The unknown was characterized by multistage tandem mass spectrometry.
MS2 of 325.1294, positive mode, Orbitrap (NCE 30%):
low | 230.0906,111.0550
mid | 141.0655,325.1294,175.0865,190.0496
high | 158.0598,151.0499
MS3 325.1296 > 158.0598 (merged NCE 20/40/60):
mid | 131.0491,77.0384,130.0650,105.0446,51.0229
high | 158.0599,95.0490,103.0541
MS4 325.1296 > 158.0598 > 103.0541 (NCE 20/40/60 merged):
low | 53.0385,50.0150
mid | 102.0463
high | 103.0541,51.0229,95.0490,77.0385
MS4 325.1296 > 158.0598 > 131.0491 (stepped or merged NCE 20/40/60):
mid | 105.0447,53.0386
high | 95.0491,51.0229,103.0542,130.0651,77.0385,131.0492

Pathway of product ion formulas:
C17H17N4O3+ -(C7H9N3O2)-> C10H8NO+ -(C2HNO)-> C8H7+
C17H17N4O3+ -(C7H9N3O2)-> C10H8NO+ -(CHN)-> C9H7O+
Ion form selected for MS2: [M+H]+
Which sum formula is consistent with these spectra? C17H16N4O3
2D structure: n1(CC(=O)NCc2ccc(-c3ccoc3)nc2)cnc(C)cc1=O
